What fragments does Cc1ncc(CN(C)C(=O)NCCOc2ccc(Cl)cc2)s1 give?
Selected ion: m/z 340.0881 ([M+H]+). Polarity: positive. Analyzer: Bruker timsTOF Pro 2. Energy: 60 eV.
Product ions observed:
No.	m/e	RelativeIntensity	Annotation
1	70.9951	11
2	100.0218	100	C4H6NS+
3	102.0371	5
4	111.0555	2	C5H7N2O+
5	112.0218	52	C5H6NS+
6	113.0293	23	C5H7NS+
7	125.0154	2	C7H6Cl+
8	127.0327	8	C5H7N2S+
9	141.0484	15	C6H9N2S+
CCS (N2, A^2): 167.9
